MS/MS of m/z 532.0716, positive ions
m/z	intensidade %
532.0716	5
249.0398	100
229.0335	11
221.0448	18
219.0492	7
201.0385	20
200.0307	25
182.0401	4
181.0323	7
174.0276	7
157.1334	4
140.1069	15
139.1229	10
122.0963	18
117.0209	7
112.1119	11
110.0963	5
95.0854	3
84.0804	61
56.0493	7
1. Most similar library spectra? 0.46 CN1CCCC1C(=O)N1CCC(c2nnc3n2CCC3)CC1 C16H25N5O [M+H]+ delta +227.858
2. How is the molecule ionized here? [M+H]+
3. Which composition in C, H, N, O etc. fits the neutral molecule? C21H21F3IN3O2
4. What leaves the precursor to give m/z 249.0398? C8H16IN2O
5. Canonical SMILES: O=C(c1ccc(F)c(F)c1Nc1ccc(I)cc1F)N1CC(O)(C2CCCCN2)C1
6. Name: Cobimetinib
7. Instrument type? Orbitrap ID-X, MSn scans merged into one pseudo-MS2
8. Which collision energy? stepped or merged NCE 20/30/40/60
